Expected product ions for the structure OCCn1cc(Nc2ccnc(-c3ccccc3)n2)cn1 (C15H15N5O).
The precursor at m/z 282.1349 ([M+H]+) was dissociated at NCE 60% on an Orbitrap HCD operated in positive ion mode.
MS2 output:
Big peaks [30-100%]: [81.044 104.049 108.055 135.066 179.093]
Mid-size peaks [5-30%]: [80.049 94.040 107.060 125.071 152.082 155.060 184.087]
